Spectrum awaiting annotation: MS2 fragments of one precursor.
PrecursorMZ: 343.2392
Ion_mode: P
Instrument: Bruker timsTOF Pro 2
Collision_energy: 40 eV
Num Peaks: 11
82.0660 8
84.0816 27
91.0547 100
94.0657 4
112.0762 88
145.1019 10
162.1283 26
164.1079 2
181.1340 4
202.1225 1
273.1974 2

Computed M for [M+H]+: 343.2392 - 1.0073 = 342.2319
Only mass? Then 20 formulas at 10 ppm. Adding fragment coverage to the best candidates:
C18H31FN2O3 +0.2 ppm, 95%
C21H30N2O2 +3.5 ppm, 100%
C14H27FN8O +8.0 ppm, 100%
Candidate C21H30N2O2 preferred (+3.5 ppm, RDBE 8); candidates such as C14H27FN8O achieve the same coverage only with more heteroatom kinds.
Going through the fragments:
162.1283 C11H16N+, loss of C10H15NO2
145.1019 C11H13+, loss of C10H18N2O2
112.0762 C6H10NO+, loss of C15H21NO
91.0547 C7H7+, loss of C14H24N2O2; benzyl/tropylium
84.0816 C5H10N+, loss of C16H21NO2; tetrahydropyridinium (piperidine type)
The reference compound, C=C(C)CN(Cc1ccccc1)C(=O)C1CCN(C(=O)C(C)C)CC1, has the formula C21H30N2O2.
